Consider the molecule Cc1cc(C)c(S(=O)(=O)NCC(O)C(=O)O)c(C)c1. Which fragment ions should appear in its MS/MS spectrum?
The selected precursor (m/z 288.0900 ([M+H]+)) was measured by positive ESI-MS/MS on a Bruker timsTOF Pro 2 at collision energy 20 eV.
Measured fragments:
119.086,1.00 88.040,0.20 147.092,0.11 183.048,0.09 91.058,0.03 185.064,0.02
